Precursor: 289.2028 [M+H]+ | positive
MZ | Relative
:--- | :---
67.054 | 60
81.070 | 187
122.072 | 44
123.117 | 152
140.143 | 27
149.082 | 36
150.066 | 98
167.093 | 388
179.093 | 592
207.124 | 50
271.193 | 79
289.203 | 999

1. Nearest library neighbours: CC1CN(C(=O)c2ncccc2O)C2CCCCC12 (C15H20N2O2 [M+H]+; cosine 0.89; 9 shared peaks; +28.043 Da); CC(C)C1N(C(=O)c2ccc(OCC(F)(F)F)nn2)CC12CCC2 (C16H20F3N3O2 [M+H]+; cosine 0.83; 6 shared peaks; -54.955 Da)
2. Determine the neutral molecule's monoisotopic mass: 288.1950
3. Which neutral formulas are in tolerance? C16H24N4O (+1.8 ppm), C13H25FN4O2 (-2.2 ppm), C16H32S2 (+3.4 ppm), C14H29N2O2P (-4.0 ppm), C15H29ClN2O (-4.6 ppm)
4. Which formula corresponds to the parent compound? C16H24N4O
5. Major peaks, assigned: 179.093 C8H11N4O+; 167.093 C7H11N4O+; 81.070 C6H9+
6. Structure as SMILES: C1(C2CCCCC2)CC1NC(=O)C1CCCn2ncnc21
7. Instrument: Orbitrap ID-X
8. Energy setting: NCE 20%
